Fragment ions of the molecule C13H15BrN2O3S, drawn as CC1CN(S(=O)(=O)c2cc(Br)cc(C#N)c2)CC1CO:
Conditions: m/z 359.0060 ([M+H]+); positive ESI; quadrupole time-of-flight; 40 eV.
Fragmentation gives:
S, >30% at m/z 82.066 [C5H8N+] 179.944 [C7H3BrN+] 207.952 209.948.
M, 5-30% at m/z 81.057 [C5H7N+] 96.081 [C6H10N+] 243.906 [C7H3BrNO2S+].
Ion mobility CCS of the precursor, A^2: 172.3
